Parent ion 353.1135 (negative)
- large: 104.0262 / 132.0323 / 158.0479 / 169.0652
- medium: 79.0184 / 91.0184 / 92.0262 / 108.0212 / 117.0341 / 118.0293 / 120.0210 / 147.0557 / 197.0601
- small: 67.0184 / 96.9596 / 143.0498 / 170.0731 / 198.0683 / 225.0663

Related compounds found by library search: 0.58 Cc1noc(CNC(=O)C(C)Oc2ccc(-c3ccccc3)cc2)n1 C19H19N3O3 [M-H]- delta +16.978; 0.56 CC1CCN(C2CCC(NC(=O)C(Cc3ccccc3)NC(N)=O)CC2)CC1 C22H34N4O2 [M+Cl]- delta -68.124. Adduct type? [M-H]-. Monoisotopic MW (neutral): 354.1216. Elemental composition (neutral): C19H18N2O5. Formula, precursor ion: C19H17N2O5-. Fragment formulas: 197.0601 C13H9O2-; 158.0479 C9H6N2O-; 147.0557 C8H7N2O-; 132.0323 C7H4N2O-; 104.0262 C7H4O-. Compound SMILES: c1(OC)ccc(C2=NN(C(=O)C3CC3C(=O)O)C(c3ccco3)C2)cc1. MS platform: Orbitrap ID-X. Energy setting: NCE 60.
